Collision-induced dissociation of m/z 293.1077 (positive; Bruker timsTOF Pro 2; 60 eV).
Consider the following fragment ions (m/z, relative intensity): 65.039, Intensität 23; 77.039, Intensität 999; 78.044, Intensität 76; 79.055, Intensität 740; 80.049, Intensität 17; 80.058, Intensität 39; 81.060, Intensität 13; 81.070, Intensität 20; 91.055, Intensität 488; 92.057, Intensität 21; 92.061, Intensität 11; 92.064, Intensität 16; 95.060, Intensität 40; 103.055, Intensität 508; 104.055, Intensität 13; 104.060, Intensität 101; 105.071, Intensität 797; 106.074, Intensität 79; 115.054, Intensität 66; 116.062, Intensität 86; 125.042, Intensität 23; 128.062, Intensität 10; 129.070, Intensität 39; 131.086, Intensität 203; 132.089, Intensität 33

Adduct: [M+H]+
Formula: C13H16N4O2S
Smiles: Cc1ccc(S(=O)(=O)Cc2nnnn2C2CC2)cc1C
